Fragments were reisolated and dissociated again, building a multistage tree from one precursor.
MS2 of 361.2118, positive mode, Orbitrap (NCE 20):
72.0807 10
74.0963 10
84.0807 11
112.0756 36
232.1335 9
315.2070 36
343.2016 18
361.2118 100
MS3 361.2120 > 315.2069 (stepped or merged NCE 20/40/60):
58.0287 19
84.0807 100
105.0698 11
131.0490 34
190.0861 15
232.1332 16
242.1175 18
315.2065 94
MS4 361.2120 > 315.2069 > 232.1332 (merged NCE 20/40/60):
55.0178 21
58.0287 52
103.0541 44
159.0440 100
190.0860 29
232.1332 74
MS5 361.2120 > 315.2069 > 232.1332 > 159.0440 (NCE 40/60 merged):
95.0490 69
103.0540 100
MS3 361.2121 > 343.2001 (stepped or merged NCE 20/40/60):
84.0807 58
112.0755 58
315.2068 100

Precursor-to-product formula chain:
C20H29N2O4+ -(CH2O2)-> C19H27N2O2+ -(C5H9N)-> C14H18NO2+ -(C4H11N)-> C10H7O2+
C20H29N2O4+ -(H2O)-> C20H27N2O3+
{"adduct": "[M+H]+", "formula": "C20H28N2O4", "smiles": "CC(C)N(C)C(=O)C1CCN(C(=O)CCc2ccc(C(=O)O)cc2)CC1"}
